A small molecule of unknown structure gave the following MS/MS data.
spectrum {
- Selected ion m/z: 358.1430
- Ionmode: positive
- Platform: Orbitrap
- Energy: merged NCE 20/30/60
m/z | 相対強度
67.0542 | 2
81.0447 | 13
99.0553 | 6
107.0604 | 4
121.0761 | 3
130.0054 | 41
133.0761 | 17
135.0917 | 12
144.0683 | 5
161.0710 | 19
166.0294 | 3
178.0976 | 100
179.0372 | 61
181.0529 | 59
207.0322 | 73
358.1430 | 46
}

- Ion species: [M+H]+
- The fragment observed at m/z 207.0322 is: C10H8ClN2O+
- Interpret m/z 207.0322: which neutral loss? C8H13N3
- Which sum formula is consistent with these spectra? C18H20ClN5O
- What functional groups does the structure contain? amide; pyridine; piperidine; imidazole; pyrazole; aryl chloride
- Identify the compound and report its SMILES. CCc1nc2ccc(Cl)cn2c1C(=O)N1CCCC(c2ccn[nH]2)C1
- Which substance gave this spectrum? 1-{6-chloro-2-ethylimidazo[1,2-a]pyridine-3-carbonyl}-3-(1H-pyrazol-5-yl)piperidine
